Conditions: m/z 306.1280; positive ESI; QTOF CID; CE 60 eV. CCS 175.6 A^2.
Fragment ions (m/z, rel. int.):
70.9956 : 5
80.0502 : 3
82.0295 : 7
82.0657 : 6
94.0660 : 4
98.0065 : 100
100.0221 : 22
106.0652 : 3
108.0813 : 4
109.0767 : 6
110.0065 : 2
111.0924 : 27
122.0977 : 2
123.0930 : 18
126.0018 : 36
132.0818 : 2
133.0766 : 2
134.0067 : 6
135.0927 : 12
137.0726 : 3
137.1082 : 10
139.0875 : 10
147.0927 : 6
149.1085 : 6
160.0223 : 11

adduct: [M+H]+
neutral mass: 305.1198
candidate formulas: C12H20FN3O3S (-0.7 ppm), C7H21ClFN7OS (+2.1 ppm), C15H19N3O2S (+3.0 ppm), C13H21FNO4P (+4.9 ppm), C9H22Cl2FN5O (+7.1 ppm); 41 CHNOPSFCl formulas within 10 ppm
formula: C15H19N3O2S
fragments: 160.0223 C9H6NS+; 137.1082 C8H13N2+; 135.0927 C8H11N2+; 126.0018 C5H4NOS+; 123.0930 C7H11N2+; 111.0924 C6H11N2+; 100.0221 C4H6NS+; 98.0065 C4H4NS+
groups: amide, thiophene, pyrazole
name: (2S,3S)-N-(thiophen-3-yl)-2-(1,3,5-trimethyl-1H-pyrazol-4-yl)oxolane-3-carboxamide
smiles: Cc1nn(C)c(C)c1C1OCCC1C(=O)Nc1ccsc1
